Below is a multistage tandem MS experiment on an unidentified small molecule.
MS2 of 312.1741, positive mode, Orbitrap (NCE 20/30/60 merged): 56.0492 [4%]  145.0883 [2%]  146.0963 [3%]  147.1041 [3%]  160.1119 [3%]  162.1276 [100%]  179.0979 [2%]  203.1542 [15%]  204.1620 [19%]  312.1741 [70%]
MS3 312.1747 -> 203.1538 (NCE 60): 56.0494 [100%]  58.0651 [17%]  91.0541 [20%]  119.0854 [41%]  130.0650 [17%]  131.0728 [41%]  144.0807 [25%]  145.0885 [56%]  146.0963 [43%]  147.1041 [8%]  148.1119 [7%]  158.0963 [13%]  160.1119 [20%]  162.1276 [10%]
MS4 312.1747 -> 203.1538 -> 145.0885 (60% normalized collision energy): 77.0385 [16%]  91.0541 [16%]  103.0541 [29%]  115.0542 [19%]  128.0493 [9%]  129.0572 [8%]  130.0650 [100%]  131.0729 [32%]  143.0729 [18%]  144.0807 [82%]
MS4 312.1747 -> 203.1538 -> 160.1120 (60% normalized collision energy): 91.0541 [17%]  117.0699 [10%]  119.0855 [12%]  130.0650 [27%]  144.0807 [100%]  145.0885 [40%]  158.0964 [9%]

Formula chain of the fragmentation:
C15H26N3O2S+ -(C2H7NO2S)-> C13H19N2+ -(C3H8N)-> C10H11N+
C15H26N3O2S+ -(C2H7NO2S)-> C13H19N2+ -(C2H5N)-> C11H14N+
Adduct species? [M+H]+. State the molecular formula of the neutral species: C15H25N3O2S. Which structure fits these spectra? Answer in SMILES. Cc1cc(C)c(N2CCN(S(=O)(=O)N(C)C)CC2)c(C)c1.
